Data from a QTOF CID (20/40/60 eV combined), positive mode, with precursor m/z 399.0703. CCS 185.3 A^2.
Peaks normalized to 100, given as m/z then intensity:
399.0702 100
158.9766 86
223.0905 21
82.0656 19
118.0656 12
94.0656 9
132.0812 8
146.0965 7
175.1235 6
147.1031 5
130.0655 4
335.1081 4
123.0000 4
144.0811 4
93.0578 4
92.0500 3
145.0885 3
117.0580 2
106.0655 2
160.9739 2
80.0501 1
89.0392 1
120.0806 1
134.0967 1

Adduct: [M+H]+
Neutral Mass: 398.0623
Formula: C18H20Cl2N2O2S
Smiles: c1(Cl)cccc(Cl)c1CS(=O)(=O)N1CCC(Cc2cccnc2)CC1
